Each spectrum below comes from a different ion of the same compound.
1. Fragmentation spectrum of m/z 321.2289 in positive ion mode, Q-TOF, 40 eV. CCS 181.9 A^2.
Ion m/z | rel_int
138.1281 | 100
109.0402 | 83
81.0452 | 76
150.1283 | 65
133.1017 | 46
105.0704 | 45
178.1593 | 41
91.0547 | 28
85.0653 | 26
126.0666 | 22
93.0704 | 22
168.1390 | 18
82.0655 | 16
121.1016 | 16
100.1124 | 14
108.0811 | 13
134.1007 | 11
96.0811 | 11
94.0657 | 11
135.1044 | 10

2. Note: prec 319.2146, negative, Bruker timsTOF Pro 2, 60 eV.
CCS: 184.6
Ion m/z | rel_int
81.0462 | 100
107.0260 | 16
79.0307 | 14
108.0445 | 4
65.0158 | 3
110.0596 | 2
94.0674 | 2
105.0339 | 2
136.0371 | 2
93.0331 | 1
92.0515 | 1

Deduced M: 320.2216 from 321.2289 as [M+H]+; 320.2219 from 319.2146 as [M-H]-.
Proposed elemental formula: C17H28N4O2. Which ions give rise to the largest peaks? from the [M-H]- precursor, 108.0445 C6H6NO-, 107.0260 C5H3N2O-, 81.0462 C4H5N2-, 79.0307 C4H3N2-. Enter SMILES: CCN1CC2(CC(O)C(NC(=O)Cc3ccn[nH]3)C2)C1C(C)C.
